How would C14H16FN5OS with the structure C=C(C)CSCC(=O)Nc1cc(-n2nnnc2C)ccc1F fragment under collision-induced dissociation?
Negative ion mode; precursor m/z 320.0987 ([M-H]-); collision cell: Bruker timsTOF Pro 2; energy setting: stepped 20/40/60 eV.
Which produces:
[143.049,29 144.057,42(C8H6N3-) 146.049,45 149.043,241 163.055,73 164.063,57 172.052,67 192.069,1000(C8H7FN5-) 216.024,59 245.038,128(C10H7N5OS-) 300.093,30(C14H14N5OS-) 320.099,32(C14H15FN5OS-)]
